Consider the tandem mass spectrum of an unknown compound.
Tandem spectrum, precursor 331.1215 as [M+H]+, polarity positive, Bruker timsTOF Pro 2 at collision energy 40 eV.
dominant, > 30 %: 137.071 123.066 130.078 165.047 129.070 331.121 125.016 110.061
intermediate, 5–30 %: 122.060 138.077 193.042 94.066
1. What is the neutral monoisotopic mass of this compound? 330.1135
2. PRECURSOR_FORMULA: C18H20ClN2O2+
3. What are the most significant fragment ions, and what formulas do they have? 193.042 C11H10ClO+; 165.047 C10H10Cl+; 137.071 C7H9N2O+; 130.078 C10H10+; 129.070 C10H9+; 125.016 C7H6Cl+; 122.060 C7H8NO+; 110.061 C6H8NO+
4. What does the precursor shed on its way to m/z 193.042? C7H10N2O
5. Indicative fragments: 125.016 = chlorobenzyl
6. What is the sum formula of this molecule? C18H19ClN2O2
7. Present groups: amide, methoxy, benzene ring, pyridine, aryl chloride
8. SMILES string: COc1cc(CNC(=O)C2(Cc3ccccc3Cl)CC2)ccn1
9. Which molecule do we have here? 1-[(2-chlorophenyl)methyl]-N-[(2-methoxypyridin-4-yl)methyl]cyclopropane-1-carboxamide
